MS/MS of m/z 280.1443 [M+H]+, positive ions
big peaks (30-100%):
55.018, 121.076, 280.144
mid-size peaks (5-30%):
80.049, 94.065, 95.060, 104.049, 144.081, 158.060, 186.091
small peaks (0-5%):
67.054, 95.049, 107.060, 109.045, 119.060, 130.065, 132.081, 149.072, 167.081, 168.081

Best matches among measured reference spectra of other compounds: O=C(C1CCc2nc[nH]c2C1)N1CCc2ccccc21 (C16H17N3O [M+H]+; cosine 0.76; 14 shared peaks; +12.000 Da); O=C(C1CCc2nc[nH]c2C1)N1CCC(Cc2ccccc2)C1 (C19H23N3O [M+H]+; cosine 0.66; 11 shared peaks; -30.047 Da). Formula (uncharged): C17H17N3O. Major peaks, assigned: 186.091 C12H12NO+, 144.081 C10H10N+, 121.076 C7H9N2+, 94.065 C6H8N+, 55.018 C3H3O+. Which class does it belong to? N-alkylindoles. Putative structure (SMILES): Cn1cc(C(=O)C2CCc3nc[nH]c3C2)c2ccccc21. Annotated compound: Ramosetron. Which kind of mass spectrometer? Orbitrap ID-X. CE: NCE 20/45/60 merged.
